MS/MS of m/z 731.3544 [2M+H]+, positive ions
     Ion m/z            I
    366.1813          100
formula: C21H23N3O3
fragments: 366.1813 C21H24N3O3+
instrument: Bruker timsTOF Pro 2
collision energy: 20 eV
ccs: 270.2
